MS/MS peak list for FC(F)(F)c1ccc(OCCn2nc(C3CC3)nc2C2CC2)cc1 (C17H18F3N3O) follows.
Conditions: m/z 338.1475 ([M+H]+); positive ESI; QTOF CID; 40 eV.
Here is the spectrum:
- intense (>30%): 150.103; 162.103; 176.119
- moderate (5-30%): 122.072; 141.052; 148.088; 169.047; 338.149
Collision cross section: 179.0
